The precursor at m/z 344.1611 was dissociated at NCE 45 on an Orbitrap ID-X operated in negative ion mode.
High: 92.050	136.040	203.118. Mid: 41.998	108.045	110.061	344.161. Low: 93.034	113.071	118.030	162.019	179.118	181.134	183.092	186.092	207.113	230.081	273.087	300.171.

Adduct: [M-H]-
Formula: C18H23N3O4
Precursor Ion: C18H22N3O4-
Fragments: 203.118 C12H15N2O-, 136.040 C7H6NO2-, 92.050 C6H6N-
Smiles: O=C(O)c1ccc(NC(=O)C2CCN(C(=O)N3CCCC3)CC2)cc1
